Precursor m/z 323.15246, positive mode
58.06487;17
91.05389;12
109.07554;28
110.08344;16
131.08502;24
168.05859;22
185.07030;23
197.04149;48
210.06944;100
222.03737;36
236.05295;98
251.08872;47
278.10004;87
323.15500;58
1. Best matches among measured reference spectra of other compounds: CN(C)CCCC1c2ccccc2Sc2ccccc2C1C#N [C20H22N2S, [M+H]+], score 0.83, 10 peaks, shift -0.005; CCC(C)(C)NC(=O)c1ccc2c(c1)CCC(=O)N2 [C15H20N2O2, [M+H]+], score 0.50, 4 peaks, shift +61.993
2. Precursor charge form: [M+NH4]+
3. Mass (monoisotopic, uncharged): 305.1198
4. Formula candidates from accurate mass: C17H20ClNO2 (+1.2 ppm), C16H20NO3P (+1.8 ppm), C13H21FNO4P (-1.9 ppm), C15H19N3O2S (-3.8 ppm); 20 CHNOPSFCl formulas within 5 ppm
5. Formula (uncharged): C15H19N3O2S
6. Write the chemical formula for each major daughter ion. 58.06487 C3H8N+
7. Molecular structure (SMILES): c1ccc2cccc(S(=O)(=O)N3CCN(CC)CC3)c2n1
8. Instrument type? Orbitrap ID-X
9. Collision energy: 45% (normalized)
